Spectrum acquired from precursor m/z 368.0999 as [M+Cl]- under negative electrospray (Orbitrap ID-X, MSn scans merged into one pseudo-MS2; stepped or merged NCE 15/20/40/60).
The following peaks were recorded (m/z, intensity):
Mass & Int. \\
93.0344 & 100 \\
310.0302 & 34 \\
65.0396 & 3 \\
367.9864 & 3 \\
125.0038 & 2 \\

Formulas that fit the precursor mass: C9H24FN5O3S2 (+0.1 ppm), C14H18F3N3O3 (+1.4 ppm), C17H20FN3OS (-1.8 ppm); 26 CHNOPSFCl formulas within 5 ppm. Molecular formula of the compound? C14H18F3N3O3. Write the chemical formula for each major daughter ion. 93.0344 C6H5O-; 65.0396 C5H5-. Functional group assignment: amide, trifluoromethyl. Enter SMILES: CC(C(=O)NCC1CCOCC1)n1nc(C(F)(F)F)ccc1=O.
